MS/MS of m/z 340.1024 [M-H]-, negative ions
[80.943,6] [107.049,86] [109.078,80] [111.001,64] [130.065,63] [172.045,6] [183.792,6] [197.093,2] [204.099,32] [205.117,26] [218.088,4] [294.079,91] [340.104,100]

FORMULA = C16H18ClF2N3O
SMILES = Cc1c(CC(=O)NC(C)c2ccc(Cl)cc2)c(C)nn1C(F)F
INSTRUMENT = Bruker timsTOF Pro 2
COLLISION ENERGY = stepped 20/40/60 eV
CCS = 201.1
